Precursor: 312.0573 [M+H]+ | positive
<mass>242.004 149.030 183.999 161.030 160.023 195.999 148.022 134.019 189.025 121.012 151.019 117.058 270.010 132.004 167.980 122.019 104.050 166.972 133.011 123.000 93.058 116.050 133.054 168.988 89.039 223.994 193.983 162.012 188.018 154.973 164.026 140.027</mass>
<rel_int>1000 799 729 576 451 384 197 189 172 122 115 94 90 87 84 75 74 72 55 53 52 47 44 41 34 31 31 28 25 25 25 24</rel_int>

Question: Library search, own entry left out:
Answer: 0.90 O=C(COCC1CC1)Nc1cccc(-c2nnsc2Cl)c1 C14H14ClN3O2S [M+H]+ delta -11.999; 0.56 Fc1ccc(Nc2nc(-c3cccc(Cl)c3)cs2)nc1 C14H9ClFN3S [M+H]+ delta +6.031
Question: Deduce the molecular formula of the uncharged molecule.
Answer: C13H14ClN3O2S
Question: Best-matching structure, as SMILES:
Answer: C(C)(C)OCC(=O)Nc1cccc(-c2nnsc2Cl)c1
Question: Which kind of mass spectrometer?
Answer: Bruker timsTOF Pro 2
Question: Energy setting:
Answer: 20/40/60 eV combined
Question: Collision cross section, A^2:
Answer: 179.8
